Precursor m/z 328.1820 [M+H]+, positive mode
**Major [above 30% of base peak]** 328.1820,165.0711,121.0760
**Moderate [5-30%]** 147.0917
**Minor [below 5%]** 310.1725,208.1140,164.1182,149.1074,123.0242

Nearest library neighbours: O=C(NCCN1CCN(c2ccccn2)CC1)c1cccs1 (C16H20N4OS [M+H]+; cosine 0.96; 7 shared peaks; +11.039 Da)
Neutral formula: C19H22FN3O
Mass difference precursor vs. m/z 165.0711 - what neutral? C9H13N3
Groups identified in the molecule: ketone, tertiary amine, benzene ring, pyridine, piperazine, aryl fluoride
Can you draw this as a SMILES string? O=C(CCCN1CCN(c2ccccn2)CC1)c1ccc(F)cc1
Identify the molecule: Azaperone
Instrument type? Orbitrap ID-X
CE: NCE 20
